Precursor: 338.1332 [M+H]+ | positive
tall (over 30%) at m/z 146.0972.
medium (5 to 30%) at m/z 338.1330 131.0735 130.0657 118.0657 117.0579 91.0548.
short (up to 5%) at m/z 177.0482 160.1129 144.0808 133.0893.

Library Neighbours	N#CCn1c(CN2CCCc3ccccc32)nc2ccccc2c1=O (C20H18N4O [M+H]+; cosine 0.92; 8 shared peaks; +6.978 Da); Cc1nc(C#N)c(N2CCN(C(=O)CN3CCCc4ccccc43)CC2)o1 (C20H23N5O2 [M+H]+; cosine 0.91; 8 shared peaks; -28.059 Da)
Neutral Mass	337.1249
Formula	C19H19N3OS
Smiles	CC1Cc2ccccc2N1CC(=O)Nc1sc2c(c1C#N)CCC2
Instrument	Bruker timsTOF Pro 2
Collision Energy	20/40/60 eV combined
Ccs	181.8
